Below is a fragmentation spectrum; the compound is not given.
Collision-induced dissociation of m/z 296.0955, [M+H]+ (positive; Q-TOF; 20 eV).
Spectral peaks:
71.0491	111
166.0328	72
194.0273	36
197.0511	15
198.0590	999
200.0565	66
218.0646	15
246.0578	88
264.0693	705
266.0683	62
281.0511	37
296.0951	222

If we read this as [M+H]+, the neutral should be 296.0955 - 1.0073 = 295.0882 Da.
Of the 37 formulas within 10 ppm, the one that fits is C14H17NO4S (+1.3 ppm, RDBE 7).
Fragment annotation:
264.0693 C13H14NO3S+, loss of methanol (CH4O)
246.0578 C13H12NO2S+, loss of CH6O2
198.0590 C9H12NO2S+, loss of C5H6O2
194.0273 C9H8NO2S+, loss of C5H10O2
166.0328 C8H8NOS+, loss of C6H10O3
71.0491 C4H7O+, loss of C10H11NO3S
Bond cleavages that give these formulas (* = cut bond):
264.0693 *C(=O)c1c(NC(=O)C2CCCO2)sc2c1CCC2
198.0590 *Nc1sc2c(c1C(=O)OC)CCC2
194.0273 *Nc1sc2c(c1C(=O)OC)CCC2
71.0491 *C1CCCO1
Structure: COC(=O)c1c(NC(=O)C2CCCO2)sc2c1CCC2 (C14H17NO4S).
